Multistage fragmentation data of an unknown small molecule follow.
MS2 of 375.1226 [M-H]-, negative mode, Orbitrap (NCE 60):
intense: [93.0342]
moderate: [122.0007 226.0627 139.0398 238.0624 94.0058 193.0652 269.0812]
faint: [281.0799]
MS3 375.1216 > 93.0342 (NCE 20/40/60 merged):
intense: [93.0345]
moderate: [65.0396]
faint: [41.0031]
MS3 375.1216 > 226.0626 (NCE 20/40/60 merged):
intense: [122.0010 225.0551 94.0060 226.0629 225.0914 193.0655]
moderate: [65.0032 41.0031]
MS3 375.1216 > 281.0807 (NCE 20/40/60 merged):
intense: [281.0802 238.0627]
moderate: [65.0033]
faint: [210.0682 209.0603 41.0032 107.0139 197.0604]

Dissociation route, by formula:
C23H19O5- -(C17H14O4)-> C6H5O-
C23H19O5- -(C9H9O2)-> C14H10O3-
C23H19O5- -(C6H6O)-> C17H13O4-
So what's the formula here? C23H20O5
What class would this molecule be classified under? Phenylpropanoids and polyketides > Diarylheptanoids > Linear diarylheptanoids
Proposed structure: c1ccc(C=CC(=O)c2c(OC)cc(O)c(Cc3ccccc3O)c2O)cc1
